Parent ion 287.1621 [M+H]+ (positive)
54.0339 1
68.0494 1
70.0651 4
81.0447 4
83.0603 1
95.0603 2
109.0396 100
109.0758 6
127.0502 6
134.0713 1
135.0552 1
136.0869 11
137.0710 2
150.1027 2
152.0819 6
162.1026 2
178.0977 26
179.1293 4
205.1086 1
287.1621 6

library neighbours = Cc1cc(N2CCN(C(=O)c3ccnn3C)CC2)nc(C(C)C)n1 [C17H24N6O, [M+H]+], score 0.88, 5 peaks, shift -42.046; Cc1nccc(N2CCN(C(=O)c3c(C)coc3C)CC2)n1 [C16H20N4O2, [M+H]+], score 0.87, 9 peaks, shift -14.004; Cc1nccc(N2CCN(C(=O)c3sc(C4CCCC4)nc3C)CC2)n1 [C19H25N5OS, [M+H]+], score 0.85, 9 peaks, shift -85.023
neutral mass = 286.1542
candidate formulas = C16H21F3O (+1.3 ppm), C11H19FN6O2 (-1.8 ppm), C14H18N6O (+2.1 ppm), C13H22F4O2 (-2.7 ppm), C10H23FN2O6 (+2.8 ppm); 8 CHNOPSFCl formulas within 5 ppm
formula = C14H18N6O
smiles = Cc1nccc(N2CCN(C(=O)c3cncn3C)CC2)n1
instrument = Orbitrap ID-X
collision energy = NCE 45%
